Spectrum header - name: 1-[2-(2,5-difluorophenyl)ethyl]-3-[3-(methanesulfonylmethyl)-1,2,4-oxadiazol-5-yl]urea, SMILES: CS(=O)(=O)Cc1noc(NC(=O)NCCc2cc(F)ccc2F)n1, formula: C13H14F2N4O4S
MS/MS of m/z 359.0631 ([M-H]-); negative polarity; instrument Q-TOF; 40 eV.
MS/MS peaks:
Big peaks [over 30%]:
78.9868 [CH3O2S-] / 96.0209 / 176.0139
Mid-size peaks [5 to 30%]:
63.9637 [O2S-] / 66.0105 [C2N3-] / 97.0286 / 117.9973
Ion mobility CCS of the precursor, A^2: 177.6
